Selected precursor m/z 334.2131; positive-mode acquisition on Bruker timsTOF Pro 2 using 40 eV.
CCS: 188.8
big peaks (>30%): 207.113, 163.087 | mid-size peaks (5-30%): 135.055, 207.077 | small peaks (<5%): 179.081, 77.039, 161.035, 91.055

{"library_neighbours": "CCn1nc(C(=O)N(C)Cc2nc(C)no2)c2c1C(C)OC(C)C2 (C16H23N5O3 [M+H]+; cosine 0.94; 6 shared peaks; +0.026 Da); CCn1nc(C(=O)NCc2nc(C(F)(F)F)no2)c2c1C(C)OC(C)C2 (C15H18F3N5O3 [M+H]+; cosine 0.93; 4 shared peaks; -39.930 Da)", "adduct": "[M+H]+", "neutral_mass": "333.2052", "formula": "C18H27N3O3", "fragments": "207.113 C11H15N2O2+; 163.087 C9H11N2O+; 135.055 C7H7N2O+", "smiles": "CCn1nc(C(=O)NC2CC3(CC(O)C3)C2)c2c1C(C)OC(C)C2"}
